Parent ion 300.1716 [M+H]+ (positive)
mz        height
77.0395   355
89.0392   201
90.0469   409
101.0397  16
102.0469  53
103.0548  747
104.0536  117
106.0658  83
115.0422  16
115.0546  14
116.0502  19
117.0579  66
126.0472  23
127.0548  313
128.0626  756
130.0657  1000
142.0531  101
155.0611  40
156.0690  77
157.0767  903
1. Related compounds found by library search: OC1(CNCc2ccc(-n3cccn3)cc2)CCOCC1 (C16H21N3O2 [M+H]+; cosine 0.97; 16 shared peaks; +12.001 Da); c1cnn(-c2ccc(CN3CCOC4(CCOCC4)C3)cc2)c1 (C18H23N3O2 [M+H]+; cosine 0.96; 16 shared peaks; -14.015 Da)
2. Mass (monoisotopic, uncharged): 299.1634
3. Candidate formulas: C12H24F3N3S (+0.1 ppm), C17H21N3O2 (+3.2 ppm), C9H25N5O4S (+5.3 ppm); 22 CHNOPSFCl formulas within 10 ppm
4. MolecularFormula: C17H21N3O2
5. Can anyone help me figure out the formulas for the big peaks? 157.0767 C10H9N2+, 130.0657 C9H8N+, 103.0548 C8H7+, 90.0469 C7H6+, 77.0395 C6H5+
6. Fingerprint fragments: 77.0395 = phenyl
7. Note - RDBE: 9
8. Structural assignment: c1cnn(-c2ccc(CN3CCOCC34CCOC4)cc2)c1
9. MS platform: Bruker timsTOF Pro 2
10. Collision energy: 60 eV
11. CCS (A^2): 173.3
